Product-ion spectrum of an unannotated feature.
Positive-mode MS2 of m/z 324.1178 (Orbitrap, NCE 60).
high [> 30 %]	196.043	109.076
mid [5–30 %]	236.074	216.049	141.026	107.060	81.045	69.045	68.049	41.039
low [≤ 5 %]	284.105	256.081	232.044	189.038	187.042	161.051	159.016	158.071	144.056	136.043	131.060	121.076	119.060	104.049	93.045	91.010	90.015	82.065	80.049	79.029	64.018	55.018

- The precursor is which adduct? [M+H]+
- MONOISOTOPIC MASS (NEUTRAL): 323.1106
- What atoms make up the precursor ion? C13H13F3N7+
- Major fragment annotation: 236.074 C10H8F2N5+, 196.043 C7H4F2N5+, 109.076 C6H9N2+, 81.045 C4H5N2+, 41.039 C3H5+
- Fragment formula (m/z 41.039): C3H5+
- What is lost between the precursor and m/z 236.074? C3H5FN2
- Best-fit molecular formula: C13H12F3N7
- Unsaturation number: 10
- What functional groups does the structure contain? aniline nitrogen; imidazole; trifluoromethyl
- Propose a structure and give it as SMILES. FC(F)(F)c1nnc2ccc(N3CC(Cn4ccnc4)C3)nn12
